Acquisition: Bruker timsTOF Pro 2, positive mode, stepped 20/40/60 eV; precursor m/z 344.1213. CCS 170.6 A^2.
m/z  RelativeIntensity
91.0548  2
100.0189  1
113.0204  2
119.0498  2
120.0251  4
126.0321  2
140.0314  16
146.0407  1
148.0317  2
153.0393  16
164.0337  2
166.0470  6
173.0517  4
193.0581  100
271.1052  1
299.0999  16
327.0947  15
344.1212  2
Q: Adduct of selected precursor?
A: [M+H]+
Q: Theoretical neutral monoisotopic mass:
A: 343.1132
Q: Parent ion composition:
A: C18H16F2N3O2+
Q: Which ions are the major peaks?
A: 327.0947 C18H13F2N2O2+; 299.0999 C17H13F2N2O+; 193.0581 C10H7F2N2+
Q: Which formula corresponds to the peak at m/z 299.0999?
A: C17H13F2N2O+
Q: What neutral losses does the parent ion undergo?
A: H3N (ammonia) to 327.0947; CH3NO (formamide (or NH3 + CO)) to 299.0999
Q: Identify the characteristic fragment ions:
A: 91.0548 = benzyl/tropylium
Q: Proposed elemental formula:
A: C18H15F2N3O2
Q: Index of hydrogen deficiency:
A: 12
Q: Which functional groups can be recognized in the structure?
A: amide; benzene ring; pyrazole; aryl fluoride
Q: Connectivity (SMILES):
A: c1(OCc2ccn(-c3c(F)cccc3F)n2)cccc(CC(N)=O)c1
